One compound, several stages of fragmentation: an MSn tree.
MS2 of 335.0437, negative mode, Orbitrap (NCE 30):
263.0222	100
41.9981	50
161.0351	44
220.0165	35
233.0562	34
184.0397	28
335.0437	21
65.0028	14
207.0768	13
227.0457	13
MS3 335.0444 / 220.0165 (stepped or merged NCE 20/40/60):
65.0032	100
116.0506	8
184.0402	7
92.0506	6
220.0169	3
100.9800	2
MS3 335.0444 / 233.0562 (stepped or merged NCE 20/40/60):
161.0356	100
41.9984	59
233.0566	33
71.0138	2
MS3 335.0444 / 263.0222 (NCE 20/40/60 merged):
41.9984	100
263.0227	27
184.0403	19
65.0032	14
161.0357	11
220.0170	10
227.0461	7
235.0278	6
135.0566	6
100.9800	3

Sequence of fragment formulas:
C15H12ClN2O5-, minus C4H5NO3 gives C11H7ClNO2-
C15H12ClN2O5-, minus C4H3ClO gives C11H9N2O4-
C15H12ClN2O5-, minus C3H4O2 gives C12H8ClN2O3-
Q: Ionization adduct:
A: [M-H]-
Q: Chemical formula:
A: C15H13ClN2O5
Q: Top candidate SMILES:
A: O=C(O)CCNC(=O)c1ccc(NC(=O)c2ccc(Cl)o2)cc1
